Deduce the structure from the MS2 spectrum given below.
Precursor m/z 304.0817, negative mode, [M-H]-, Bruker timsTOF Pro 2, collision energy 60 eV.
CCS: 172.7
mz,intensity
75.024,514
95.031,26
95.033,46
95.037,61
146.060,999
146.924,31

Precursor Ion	C16H15FNO2S-
Fragments	146.060 C9H8NO-; 75.024 C6H3-
Formula	C16H16FNO2S
Groups	amide; benzene ring; aryl fluoride
Smiles	Cc1c(CS(C)=O)cccc1NC(=O)c1cccc(F)c1
Name	3-fluoro-N-[3-(methanesulfinylmethyl)-2-methylphenyl]benzamide
